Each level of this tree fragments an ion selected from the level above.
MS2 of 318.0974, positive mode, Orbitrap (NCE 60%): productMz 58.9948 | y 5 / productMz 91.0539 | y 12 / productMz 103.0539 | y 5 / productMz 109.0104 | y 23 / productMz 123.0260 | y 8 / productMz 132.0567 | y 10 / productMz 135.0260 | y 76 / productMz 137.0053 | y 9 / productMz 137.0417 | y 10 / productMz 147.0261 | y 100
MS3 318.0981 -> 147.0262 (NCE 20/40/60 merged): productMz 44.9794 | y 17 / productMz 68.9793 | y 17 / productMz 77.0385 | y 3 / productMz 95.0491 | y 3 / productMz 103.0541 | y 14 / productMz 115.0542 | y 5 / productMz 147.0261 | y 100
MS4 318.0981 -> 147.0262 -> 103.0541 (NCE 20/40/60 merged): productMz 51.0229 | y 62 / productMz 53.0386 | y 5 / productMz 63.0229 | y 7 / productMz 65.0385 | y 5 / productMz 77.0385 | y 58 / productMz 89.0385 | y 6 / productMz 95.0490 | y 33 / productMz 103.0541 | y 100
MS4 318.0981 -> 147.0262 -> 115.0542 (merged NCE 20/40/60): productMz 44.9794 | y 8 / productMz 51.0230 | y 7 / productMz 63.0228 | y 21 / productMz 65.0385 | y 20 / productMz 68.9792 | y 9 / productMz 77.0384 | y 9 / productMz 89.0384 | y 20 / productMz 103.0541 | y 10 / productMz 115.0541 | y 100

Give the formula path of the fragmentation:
C17H20NOS2+ -(C8H13NOS)-> C9H7S+ -(CS)-> C8H7+
C17H20NOS2+ -(C8H13NOS)-> C9H7S+ -(S)-> C9H7+
Q: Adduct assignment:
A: [M+H]+
Q: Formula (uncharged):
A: C17H19NOS2
Q: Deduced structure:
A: CCSc1ccccc1C(=O)NCC1(c2ccsc2)CC1
Q: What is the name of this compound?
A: 2-(ethylsulfanyl)-N-{[1-(thiophen-3-yl)cyclopropyl]methyl}benzamide
